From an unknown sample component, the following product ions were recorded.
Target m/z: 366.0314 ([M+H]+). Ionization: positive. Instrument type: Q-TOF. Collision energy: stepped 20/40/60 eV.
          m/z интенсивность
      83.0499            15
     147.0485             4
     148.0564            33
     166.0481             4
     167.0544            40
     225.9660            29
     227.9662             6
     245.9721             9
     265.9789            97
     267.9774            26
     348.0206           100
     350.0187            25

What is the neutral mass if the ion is [M+H]+? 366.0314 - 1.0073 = 365.0241 Da.
Allowing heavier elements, C14H15BrF3NO2 fits at +0.8 ppm (RDBE 6).
Candidate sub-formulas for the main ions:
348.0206 C14H14BrF3NO+, loss of water (H2O)
265.9789 C9H8BrF3N+, loss of C5H8O2
245.9721 C9H7BrF2N+, loss of C5H9FO2
83.0499 C5H7O+, loss of C9H9BrF3NO
Compound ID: N-{1-[4-bromo-2-(trifluoromethyl)phenyl]-2-hydroxyethyl}cyclobutanecarboxamide; molecular formula C14H15BrF3NO2; SMILES O=C(NC(CO)c1ccc(Br)cc1C(F)(F)F)C1CCC1
Be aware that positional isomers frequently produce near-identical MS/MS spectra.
